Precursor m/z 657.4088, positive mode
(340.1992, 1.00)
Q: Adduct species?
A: [2M+Na]+
Q: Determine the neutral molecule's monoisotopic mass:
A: 317.2103
Q: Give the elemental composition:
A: C18H27N3O2
Q: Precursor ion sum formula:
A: C36H54N6NaO4+
Q: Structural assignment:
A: CC(CNC(=O)c1cc2c(cn1)OCCC2)CN1CCCCC1
Q: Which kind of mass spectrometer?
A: Bruker timsTOF Pro 2
Q: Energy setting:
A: 20 eV
Q: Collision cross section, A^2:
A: 273.4
